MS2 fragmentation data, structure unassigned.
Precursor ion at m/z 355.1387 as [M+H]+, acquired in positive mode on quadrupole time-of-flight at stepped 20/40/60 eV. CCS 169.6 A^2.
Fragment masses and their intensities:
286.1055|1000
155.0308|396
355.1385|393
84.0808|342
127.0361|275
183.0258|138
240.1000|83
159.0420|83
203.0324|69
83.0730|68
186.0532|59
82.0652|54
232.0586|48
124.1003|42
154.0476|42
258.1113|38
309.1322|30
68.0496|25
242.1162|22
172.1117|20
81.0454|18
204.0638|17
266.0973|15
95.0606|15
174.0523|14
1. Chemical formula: C16H17F3N4O2
2. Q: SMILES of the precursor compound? O=C(O)C(c1ccccc1C(F)(F)F)N1CCCC(n2ccnn2)C1
3. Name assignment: 2-[3-(1H-1,2,3-triazol-1-yl)piperidin-1-yl]-2-[2-(trifluoromethyl)phenyl]acetic acid
